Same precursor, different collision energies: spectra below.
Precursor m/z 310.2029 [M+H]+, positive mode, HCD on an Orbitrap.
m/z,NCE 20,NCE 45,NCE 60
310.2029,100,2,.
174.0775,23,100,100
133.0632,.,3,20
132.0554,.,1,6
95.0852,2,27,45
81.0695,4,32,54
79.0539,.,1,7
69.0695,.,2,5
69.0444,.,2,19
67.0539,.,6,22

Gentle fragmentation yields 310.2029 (C18H24N5+) as the main ion, while stronger fragmentation makes 174.0775 (C8H8N5+) the main ion.
Formula: C18H23N5
Smiles: c1cnc(-c2ccnc(NC3CCC4CCCCC4C3)n2)cn1
